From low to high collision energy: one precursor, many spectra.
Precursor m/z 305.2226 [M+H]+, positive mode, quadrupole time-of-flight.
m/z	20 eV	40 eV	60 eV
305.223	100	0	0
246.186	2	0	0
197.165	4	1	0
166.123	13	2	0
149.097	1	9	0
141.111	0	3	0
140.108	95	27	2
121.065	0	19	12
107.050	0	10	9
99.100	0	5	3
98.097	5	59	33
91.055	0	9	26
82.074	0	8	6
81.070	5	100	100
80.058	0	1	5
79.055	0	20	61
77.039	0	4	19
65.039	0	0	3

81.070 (C6H9+) becomes the base peak at high energy, while 305.223 (C18H29N2O2+) holds that role at low energy.
{"fragments": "166.123 C10H16NO+; 140.108 C8H14NO+; 121.065 C8H9O+; 107.050 C7H7O+; 98.097 C6H12N+; 91.055 C7H7+; 81.070 C6H9+; 79.055 C6H7+", "formula": "C18H28N2O2", "smiles": "CC(=O)NC1CCC(NC(C)COc2ccccc2C)CC1"}
